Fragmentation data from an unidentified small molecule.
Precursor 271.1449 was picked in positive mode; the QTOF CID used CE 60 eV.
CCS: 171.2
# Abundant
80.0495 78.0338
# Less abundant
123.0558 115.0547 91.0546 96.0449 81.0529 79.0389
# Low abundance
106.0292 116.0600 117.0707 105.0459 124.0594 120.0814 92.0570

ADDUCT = [M+H]+
FORMULA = C16H18N2O2
SMILES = COCC(C)(NC(=O)c1cccnc1)c1ccccc1
